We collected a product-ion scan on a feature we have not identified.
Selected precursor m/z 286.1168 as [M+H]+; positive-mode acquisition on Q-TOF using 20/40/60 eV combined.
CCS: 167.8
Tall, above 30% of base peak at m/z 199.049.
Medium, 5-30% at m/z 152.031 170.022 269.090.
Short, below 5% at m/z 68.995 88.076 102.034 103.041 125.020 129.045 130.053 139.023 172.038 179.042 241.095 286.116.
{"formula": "C13H14F3N3O", "groups": "amide, aniline nitrogen, nitrile, benzene ring, trifluoromethyl", "smiles": "CC(C)(CNc1ccc(C#N)c(C(F)(F)F)c1)C(N)=O", "name": "3-{[4-cyano-3-(trifluoromethyl)phenyl]amino}-2,2-dimethylpropanamide"}
